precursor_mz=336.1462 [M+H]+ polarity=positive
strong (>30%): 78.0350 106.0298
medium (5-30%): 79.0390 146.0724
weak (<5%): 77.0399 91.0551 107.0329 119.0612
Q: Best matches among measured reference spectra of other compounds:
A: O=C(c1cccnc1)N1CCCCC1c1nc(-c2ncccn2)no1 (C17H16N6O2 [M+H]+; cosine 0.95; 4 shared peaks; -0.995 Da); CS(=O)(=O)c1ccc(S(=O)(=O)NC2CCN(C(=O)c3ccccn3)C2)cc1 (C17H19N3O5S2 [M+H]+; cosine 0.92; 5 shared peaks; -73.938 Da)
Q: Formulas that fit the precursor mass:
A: C18H17N5O2 (+2.1 ppm), C10H18F5N5O2 (+2.6 ppm), C10H22ClN9S (-5.4 ppm), C10H24F2N3O5P (-9.7 ppm); 50 CHNOPSFCl formulas within 10 ppm
Q: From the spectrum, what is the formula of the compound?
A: C18H17N5O2
Q: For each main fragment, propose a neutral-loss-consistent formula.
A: 146.0724 C8H8N3+, 106.0298 C6H4NO+, 78.0350 C5H4N+
Q: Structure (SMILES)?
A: O=C(c1cccnc1)N1CCOCC1c1ncnn1-c1ccccc1
Q: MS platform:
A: Bruker timsTOF Pro 2
Q: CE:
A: 60 eV
Q: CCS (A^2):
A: 176.2
